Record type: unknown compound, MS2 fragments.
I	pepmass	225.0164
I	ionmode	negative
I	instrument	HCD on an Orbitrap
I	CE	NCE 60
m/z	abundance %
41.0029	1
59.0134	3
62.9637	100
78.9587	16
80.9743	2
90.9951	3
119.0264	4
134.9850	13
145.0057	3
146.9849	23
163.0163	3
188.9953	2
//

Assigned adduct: [M-H]-. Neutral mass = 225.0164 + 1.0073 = 226.0237 Da.
The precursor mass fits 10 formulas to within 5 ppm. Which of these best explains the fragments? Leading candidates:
C6H11O7P -2.5 ppm, 100%
C7H11ClO6 -3.3 ppm, 40%
C7H12FO3PS +3.5 ppm, 77%
Note: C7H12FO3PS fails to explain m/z 146.9849, but C6H11O7P accounts for it as C4H4O4P-.
Highest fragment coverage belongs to C6H11O7P, which deviates by -2.5 ppm and has RDBE 2.
Product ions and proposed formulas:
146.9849 C4H4O4P-, loss of C2H6O3
145.0057 C5H6O3P-, loss of CH4O4
134.9850 C3H4O4P-, loss of C3H6O3
119.0264 C4H8O2P-, loss of C2H2O5
78.9587 O3P-, loss of C6H10O4; metaphosphate
62.9637 O2P-, loss of C6H10O5
59.0134 C2H3O2-, loss of C4H7O5P; acetate or sugar cross-ring ion
Structural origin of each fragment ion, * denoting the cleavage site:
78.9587 *P(=O)(O)O
59.0134 *CC(=O)O
Class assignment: Dicarboxylic acids and derivatives
Assigned: 2-(phosphonomethyl)pentanedioic acid / C6H11O7P / O=C(O)CCC(CP(=O)(O)O)C(=O)O
Stereo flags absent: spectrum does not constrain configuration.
